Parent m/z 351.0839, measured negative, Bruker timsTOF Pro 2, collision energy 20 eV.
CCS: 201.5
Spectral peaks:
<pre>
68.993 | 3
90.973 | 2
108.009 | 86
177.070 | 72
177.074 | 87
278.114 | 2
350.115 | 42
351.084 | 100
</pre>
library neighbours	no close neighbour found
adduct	[M-H]-
formula	C16H20N2O3S2
smiles	CCNS(=O)(=O)C1CCN(C(=O)Cc2csc3ccccc23)C1
